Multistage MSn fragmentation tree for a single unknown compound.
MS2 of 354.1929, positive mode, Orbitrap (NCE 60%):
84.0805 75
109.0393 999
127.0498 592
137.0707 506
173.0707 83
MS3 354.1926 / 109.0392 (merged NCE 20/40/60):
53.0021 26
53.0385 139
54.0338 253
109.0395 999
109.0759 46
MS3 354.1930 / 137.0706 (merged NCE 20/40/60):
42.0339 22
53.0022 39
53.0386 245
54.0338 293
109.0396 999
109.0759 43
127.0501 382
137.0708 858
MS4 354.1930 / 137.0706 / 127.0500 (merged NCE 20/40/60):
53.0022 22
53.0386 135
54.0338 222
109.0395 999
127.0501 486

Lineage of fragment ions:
C19H24N5O2+, minus C14H19N3O gives C5H5N2O+
C19H24N5O2+, minus C12H15N3O gives C7H9N2O+
Question: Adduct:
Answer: [M+H]+
Question: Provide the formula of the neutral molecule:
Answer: C19H23N5O2
Question: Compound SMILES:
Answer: c1cccc2c1[nH]c(=O)n2C1CCN(C(=O)c2cc(C)nn2CC)CC1
Question: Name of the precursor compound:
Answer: 1-[1-(1-ethyl-3-methyl-1H-pyrazole-5-carbonyl)piperidin-4-yl]-2,3-dihydro-1H-1,3-benzodiazol-2-one
